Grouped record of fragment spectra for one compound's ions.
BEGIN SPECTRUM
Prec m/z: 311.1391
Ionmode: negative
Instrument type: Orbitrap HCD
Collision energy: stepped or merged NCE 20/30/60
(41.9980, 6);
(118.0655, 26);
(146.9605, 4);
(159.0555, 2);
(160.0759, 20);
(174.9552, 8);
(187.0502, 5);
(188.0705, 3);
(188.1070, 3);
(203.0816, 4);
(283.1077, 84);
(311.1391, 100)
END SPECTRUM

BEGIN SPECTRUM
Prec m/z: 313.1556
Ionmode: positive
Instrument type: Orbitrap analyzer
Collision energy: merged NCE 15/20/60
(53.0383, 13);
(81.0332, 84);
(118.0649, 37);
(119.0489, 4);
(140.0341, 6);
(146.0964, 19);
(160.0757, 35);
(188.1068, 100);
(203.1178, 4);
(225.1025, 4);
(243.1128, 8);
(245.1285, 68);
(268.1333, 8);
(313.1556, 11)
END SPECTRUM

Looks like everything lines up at 312.1464 from 311.1391 as [M-H]-; 312.1483 from 313.1556 as [M+H]+ neutral.
{"formula": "C18H20N2O3", "fragments": "from the [M+H]+ precursor, 245.1285 C14H17N2O2+, 188.1068 C12H14NO+, 160.0757 C10H10NO+, 118.0649 C8H8N+, 81.0332 C5H5O+", "name": "1-(4-ACETAMIDOPHENYL)-N-[(FURAN-2-YL)METHYL]CYCLOBUTANE-1-CARBOXAMIDE", "smiles": "CC(=O)Nc1ccc(C2(C(=O)NCc3ccco3)CCC2)cc1"}
